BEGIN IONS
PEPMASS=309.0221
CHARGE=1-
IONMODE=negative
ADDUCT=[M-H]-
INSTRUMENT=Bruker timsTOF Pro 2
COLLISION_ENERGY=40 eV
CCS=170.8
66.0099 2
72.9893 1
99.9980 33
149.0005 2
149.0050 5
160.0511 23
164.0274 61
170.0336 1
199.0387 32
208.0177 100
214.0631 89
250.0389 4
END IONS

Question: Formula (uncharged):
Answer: C12H11ClN4O2S
Question: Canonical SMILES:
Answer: CC(NC(=O)c1ccccc1Cl)C(=O)Nc1nncs1
